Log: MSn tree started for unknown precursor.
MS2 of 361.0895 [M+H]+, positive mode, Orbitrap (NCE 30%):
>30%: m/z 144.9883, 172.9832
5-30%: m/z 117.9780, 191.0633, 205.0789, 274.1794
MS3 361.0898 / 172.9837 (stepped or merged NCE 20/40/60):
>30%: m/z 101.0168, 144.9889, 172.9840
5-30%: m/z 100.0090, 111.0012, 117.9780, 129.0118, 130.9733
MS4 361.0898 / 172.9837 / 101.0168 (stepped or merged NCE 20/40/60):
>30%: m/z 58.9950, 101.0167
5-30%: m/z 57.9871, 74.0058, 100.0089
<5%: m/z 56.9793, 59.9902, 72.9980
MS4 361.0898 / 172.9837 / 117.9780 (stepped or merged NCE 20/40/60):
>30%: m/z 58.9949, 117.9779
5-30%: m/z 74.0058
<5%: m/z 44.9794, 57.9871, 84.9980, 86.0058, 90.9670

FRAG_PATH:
C15H17N6OS2+, minus C10H12N4 gives C5H5N2OS2+, minus C2OS gives C3H5N2S+
C15H17N6OS2+, minus C10H12N4 gives C5H5N2OS2+, minus C2HNO gives C3H4NS2+
Which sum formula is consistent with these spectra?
C15H16N6OS2
Assigned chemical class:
Organoheterocyclic compounds > Azoles > Tetrazoles
Compound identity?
2-[(1-Mesityl-1H-tetraazol-5-yl)sulfanyl]-N-(1,3-thiazol-2-yl)acetamide
In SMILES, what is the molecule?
Cc1cc(C)c(-n2nnnc2SCC(=O)Nc2nccs2)c(C)c1
